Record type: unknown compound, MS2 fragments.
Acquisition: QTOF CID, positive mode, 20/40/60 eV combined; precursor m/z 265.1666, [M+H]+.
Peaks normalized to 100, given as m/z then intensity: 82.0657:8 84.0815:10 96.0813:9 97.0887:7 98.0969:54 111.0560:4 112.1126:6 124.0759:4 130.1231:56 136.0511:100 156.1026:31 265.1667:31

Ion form [M+H]+; neutral M computed as 265.1666 - 1.0073 = 264.1593.
Got 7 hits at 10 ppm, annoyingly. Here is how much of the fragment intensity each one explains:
C10H21FN4O3 -1.7 ppm, 60%
C13H20N4O2 +2.6 ppm, 98%
C11H25N2O3P -3.6 ppm, 60%
C12H25ClN2O2 -4.3 ppm, 43%
Fragment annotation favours C13H20N4O2, with a +2.6 ppm error and RDBE of 6.
Candidate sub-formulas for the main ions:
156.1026 C8H14NO2+, loss of C5H7N3
136.0511 C6H6N3O+, loss of C7H15NO
130.1231 C7H16NO+, loss of C6H5N3O
112.1126 C7H14N+, loss of C6H7N3O2
98.0969 C6H12N+, loss of C7H9N3O2
97.0887 C6H11N+, loss of C7H10N3O2
96.0813 C6H10N+, loss of C7H11N3O2
84.0815 C5H10N+, loss of C8H11N3O2; tetrahydropyridinium (piperidine type)
82.0657 C5H8N+, loss of C8H13N3O2
Matched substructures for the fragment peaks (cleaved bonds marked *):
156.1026 *C(=O)N1CCCC(C)(OC)C1
136.0511 *C(=O)Nc1ccnnc1C
130.1231 *N1CCCC(C)(OC)C1
98.0969 *N1CCCC(*)(C)C1
On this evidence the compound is 3-methoxy-3-methyl-N-(3-methylpyridazin-4-yl)piperidine-1-carboxamide (C13H20N4O2), SMILES COC1(C)CCCN(C(=O)Nc2ccnnc2C)C1.
